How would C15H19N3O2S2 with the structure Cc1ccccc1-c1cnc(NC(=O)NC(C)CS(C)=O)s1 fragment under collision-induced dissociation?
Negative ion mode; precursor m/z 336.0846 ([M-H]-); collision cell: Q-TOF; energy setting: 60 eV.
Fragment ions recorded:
135.028:4 146.021:11 155.061:100 188.040:15[C10H8N2S-] 189.050:9[C10H9N2S-] 189.055:9 190.054:10
CCS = 185.2
